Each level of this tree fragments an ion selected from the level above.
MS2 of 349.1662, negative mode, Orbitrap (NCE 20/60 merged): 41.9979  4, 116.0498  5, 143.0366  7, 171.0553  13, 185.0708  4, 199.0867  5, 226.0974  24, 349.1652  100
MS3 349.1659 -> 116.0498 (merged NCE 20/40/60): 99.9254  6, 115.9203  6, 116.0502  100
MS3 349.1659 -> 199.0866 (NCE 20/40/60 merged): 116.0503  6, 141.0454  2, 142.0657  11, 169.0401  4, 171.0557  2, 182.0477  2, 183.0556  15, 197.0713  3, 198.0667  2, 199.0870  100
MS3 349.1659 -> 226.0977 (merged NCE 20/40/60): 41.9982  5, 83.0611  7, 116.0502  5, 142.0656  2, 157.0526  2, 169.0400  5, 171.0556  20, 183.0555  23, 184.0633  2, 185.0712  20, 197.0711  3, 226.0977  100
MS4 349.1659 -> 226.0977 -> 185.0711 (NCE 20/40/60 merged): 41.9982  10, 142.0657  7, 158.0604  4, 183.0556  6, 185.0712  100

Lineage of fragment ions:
C20H21N4O2- -(C12H15N3O2)-> C8H6N-
C20H21N4O2- -(C8H10N2O)-> C12H11N2O-
C20H21N4O2- -(C7H9NO)-> C13H12N3O- -(C2H3N)-> C11H9N2O-
adduct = [M-H]-
formula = C20H22N4O2
smiles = C(=O)(c1c[nH]c2ccccc12)N1CCN(Cc2ccc(OC)nc2)CC1
name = 3-{4-[(6-METHOXYPYRIDIN-3-YL)METHYL]PIPERAZINE-1-CARBONYL}-1H-INDOLE
